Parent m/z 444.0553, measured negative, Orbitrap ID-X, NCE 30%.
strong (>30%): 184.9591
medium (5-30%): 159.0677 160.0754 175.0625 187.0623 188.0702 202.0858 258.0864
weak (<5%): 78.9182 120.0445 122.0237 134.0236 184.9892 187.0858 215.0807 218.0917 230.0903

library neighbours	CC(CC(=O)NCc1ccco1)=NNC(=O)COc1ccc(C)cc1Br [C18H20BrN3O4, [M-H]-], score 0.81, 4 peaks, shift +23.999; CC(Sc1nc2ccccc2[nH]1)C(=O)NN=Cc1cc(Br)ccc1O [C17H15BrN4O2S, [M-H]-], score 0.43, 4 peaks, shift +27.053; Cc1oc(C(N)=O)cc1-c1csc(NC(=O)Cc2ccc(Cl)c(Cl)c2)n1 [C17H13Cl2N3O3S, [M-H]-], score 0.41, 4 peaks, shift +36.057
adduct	[M-H]-
formula	C20H20BrN3O4
groups	amide, benzene ring, aryl bromide
smiles	Cc1cc(Br)ccc1OCC(=O)NNC(=O)c1ccc(NC(=O)C2CC2)cc1
